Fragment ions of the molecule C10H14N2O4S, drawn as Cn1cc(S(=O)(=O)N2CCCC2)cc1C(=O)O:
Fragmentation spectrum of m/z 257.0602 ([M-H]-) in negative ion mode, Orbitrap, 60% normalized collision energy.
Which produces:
144.0117 [10] (C5H6NO2S-)
143.0039 [7] (C5H5NO2S-)
141.9961 [74] (C5H4NO2S-)
134.0274 [8] (C4H8NO2S-)
96.9986 [5] (C4H3NS-)
94.0293 [15] (C5H4NO-)
80.0500 [8] (C5H6N-)
64.9697 [30] (HO2S-)
63.9619 [100] (O2S-)
